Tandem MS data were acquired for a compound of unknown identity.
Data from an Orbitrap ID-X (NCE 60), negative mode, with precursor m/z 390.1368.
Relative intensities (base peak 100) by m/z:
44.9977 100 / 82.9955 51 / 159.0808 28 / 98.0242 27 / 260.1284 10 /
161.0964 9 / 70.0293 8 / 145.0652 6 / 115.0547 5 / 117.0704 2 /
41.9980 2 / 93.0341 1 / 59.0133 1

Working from [M+HCOO]-: M = 390.1368 - 44.9982 = 345.1386 Da.
Accurate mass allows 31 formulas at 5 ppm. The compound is C19H23NO3S (-3.7 ppm, 9 rings plus double bonds).
Main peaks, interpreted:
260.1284 C15H18NO3-, loss of C5H6O2S
161.0964 C11H13O-, loss of C9H11NO4S
159.0808 C11H11O-, loss of C9H13NO4S
98.0242 C4H4NO2-, loss of C16H20O3S
82.9955 C4H3S-, loss of C16H21NO5
Fragment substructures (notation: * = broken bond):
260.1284 *C(C)(O)CNC(=O)C1(c2ccccc2)CCOCC1
161.0964 *C1(c2ccccc2)CCOCC1
159.0808 *C1(c2ccccc2)CCOCC1
98.0242 *C(=O)NCC(*)(C)O
All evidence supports C19H23NO3S with the connectivity CC(O)(CNC(=O)C1(c2ccccc2)CCOCC1)c1cccs1.
